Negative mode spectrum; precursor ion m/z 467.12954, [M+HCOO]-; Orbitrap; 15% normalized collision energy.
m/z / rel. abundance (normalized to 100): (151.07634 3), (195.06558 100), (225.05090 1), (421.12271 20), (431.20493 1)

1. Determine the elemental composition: C19H22N2O9
2. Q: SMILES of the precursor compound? COc1cc(C)c(C(=O)OC2C(O)C(CO)OC2n2ccc(=O)[nH]c2=O)c(OC)c1
3. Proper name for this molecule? kipukasin E
